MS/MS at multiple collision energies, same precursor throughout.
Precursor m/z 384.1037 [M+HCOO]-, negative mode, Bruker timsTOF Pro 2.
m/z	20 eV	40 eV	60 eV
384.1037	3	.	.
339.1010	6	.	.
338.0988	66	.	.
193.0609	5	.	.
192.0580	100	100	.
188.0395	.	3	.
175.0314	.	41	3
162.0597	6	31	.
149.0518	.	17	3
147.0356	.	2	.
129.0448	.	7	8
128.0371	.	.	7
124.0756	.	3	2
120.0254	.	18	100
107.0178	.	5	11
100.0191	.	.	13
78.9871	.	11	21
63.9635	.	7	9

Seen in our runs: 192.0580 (C9H7FN3O-) tops the low-energy scan, 120.0254 (C7H3FN-) tops the high-energy scan.
Q: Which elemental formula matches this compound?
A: C15H18FN3O3S
Q: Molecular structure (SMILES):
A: CC1CCC(NC(=O)NCc2ccc(C#N)c(F)c2)CS1(=O)=O
Q: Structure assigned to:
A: 1-[(4-cyano-3-fluorophenyl)methyl]-3-(6-methyl-1,1-dioxo-1lambda6-thian-3-yl)urea
